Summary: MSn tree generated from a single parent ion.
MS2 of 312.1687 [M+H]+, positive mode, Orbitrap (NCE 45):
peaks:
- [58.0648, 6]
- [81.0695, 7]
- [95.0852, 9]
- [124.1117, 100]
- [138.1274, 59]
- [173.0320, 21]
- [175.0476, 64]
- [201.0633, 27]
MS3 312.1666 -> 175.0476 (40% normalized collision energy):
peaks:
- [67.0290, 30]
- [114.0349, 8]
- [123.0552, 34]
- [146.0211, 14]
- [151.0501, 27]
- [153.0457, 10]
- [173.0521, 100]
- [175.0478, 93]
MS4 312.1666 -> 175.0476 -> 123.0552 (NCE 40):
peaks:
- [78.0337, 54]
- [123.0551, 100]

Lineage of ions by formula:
C16H21F3N3+ -(C9H15N)-> C7H6F3N2+
Formula: C16H20F3N3
Smiles: FC(F)(F)c1cc(N2CC(N3CC4CCCC4C3)C2)ccn1
